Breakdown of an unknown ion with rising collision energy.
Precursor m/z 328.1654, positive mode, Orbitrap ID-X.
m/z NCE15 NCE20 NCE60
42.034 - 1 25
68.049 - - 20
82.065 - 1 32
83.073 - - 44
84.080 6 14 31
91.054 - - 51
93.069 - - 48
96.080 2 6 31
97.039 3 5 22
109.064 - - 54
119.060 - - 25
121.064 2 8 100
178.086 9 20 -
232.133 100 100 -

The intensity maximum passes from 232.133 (C14H18NO2+) at low energy to 121.064 (C8H9O+) at high energy.
Ionized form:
[M+H]+
Major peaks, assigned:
232.133 C14H18NO2+, 178.086 C10H12NO2+, 121.064 C8H9O+, 119.060 C7H7N2+, 109.064 C7H9O+, 97.039 C4H5N2O+, 96.080 C6H10N+, 93.069 C7H9+
Anyone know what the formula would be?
C18H21N3O3
Translate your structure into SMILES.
Cc1cccc(OCC(=O)N2CCC(Oc3cnccn3)CC2)c1
